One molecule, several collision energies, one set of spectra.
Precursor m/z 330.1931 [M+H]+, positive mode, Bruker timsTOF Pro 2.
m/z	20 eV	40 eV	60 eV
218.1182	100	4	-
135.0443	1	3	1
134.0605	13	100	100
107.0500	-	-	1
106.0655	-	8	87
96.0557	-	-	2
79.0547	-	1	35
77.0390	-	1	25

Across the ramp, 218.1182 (C13H16NO2+) is the base peak at the low end and 134.0605 (C8H8NO+) at the high end.
Q: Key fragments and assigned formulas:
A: 218.1182 C13H16NO2+; 134.0605 C8H8NO+; 106.0655 C7H8N+; 77.0390 C6H5+
Q: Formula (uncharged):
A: C17H23N5O2
Q: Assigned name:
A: 3-methyl-N-[(2-methyl-2H-1,2,3-triazol-4-yl)methyl]-4-(3-methylbutanamido)benzamide
Q: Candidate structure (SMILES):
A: c1(CNC(=O)c2ccc(NC(=O)CC(C)C)c(C)c2)cnn(C)n1
